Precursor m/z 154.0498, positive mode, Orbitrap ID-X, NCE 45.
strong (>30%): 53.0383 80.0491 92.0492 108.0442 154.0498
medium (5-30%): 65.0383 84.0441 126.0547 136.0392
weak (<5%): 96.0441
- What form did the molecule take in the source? [M+H]+
- Possible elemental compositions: C7H7NO3 (-0.5 ppm), C5H9F2NS (+1.0 ppm)
- Which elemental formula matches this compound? C7H7NO3
- Which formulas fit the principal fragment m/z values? 108.0442 C6H6NO+, 92.0492 C6H6N+, 80.0491 C5H6N+
- Notes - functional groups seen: carboxylic acid; pyridine
- Please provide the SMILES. OC(=O)c1c[nH]cc(C)c1=O
